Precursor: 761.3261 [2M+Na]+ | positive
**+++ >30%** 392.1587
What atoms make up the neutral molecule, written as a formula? C20H23N3O4
What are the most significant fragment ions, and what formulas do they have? 392.1587 C20H23N3NaO4+
Which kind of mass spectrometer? Bruker timsTOF Pro 2
CE: 40 eV
Collision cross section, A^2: 261.7
